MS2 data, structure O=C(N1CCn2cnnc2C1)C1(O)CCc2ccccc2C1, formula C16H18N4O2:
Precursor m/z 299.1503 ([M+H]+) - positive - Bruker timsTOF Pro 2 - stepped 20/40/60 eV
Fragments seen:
{"m_z": [82.041, 123.067, 125.083, 128.062, 129.070, 151.062, 281.140, 299.151], "height": [89, 82, 160, 105, 171, 181, 104, 1000], "annotation": ["C3H4N3+", "C5H7N4+", "C5H9N4+", "C10H8+", "C10H9+", "C6H7N4O+", "C16H17N4O+", "C16H19N4O2+"]}
